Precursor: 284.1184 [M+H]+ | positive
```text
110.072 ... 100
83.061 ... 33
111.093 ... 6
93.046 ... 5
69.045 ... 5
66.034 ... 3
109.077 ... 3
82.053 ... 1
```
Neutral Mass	283.1103
Formula	C11H17N5O2S
Fragments	111.093 C6H11N2+; 110.072 C5H8N3+; 93.046 C5H5N2+; 83.061 C4H7N2+; 66.034 C4H4N+
Groups	sulfonamide; pyrazole
Smiles	Cc1cc(NS(=O)(=O)c2c(C)nn(C)c2C)n(C)n1
Instrument	Bruker timsTOF Pro 2
Collision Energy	60 eV
Ccs	163.3
